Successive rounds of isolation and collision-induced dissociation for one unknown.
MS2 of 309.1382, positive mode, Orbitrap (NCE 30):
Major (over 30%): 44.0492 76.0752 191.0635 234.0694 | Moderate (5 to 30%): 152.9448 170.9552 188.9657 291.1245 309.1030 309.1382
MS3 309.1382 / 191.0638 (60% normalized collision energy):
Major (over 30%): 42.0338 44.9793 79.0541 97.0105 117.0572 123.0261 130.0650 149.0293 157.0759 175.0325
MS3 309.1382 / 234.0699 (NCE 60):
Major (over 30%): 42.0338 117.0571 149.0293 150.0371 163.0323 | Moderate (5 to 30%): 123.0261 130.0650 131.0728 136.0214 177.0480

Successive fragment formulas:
C14H21N4O2S+, minus C4H10N2O2 gives C10H11N2S+
C14H21N4O2S+, minus C3H9NO gives C11H12N3OS+
Ion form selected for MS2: [M+H]+. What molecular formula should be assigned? C14H20N4O2S. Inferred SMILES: COCCNC(=O)NCCc1ccc(-c2cnn(C)c2)s1.
